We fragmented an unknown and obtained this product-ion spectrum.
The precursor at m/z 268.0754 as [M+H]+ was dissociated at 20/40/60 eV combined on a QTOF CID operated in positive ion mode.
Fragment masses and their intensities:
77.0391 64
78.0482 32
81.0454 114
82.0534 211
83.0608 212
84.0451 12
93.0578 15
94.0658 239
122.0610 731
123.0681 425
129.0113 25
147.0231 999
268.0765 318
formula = C11H13N3O3S
smiles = Cc1cccc(NS(=O)(=O)c2cnn(C)c2)c1O
